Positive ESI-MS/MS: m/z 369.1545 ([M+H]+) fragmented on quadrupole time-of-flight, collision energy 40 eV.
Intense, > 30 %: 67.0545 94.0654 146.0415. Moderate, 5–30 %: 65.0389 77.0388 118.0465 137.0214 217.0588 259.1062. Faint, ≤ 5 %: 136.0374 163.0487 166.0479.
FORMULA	C17H19F3N4O2
GROUPS	amide, nitrile, pyrrolidine, trifluoromethyl
SMILES	CC1CC(C#N)(C(=O)N2CCC(c3nc(C4CC4)no3)(C(F)(F)F)C2)C1
